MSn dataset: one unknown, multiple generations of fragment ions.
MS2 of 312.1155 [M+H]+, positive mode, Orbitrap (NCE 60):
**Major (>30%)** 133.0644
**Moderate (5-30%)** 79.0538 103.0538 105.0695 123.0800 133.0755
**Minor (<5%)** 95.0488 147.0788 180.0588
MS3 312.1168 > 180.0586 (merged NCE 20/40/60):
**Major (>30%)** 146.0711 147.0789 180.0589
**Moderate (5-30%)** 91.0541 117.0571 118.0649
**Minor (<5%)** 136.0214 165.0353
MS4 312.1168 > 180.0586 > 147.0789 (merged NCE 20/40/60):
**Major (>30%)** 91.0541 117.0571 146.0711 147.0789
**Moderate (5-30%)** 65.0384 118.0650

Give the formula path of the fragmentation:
C17H18N3OS+ -(C9H8O)-> C8H10N3S+ -(HS)-> C8H9N3+
1. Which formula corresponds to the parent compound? C17H17N3OS
2. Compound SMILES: c1(C(=O)Nc2cc(-c3ccn[nH]3)sc2C)ccc(CC)cc1
3. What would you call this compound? 4-ETHYL-N-[2-METHYL-5-(1H-PYRAZOL-5-YL)THIOPHEN-3-YL]BENZAMIDE
